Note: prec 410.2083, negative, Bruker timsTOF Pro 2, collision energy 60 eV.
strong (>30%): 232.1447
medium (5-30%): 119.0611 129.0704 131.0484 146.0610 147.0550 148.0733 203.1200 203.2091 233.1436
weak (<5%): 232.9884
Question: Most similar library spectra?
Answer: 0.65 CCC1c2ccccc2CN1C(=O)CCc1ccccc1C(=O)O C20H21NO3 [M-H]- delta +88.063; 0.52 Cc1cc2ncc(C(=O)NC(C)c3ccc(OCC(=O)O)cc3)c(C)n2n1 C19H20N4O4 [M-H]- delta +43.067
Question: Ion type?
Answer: [M+HCOO]-
Question: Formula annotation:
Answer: C22H27N3O2
Question: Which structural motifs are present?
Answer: amide, benzene ring, pyridine, piperidine
Question: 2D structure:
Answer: Cc1cncc(CNC(=O)C2CCN(C(=O)CCc3ccccc3)CC2)c1
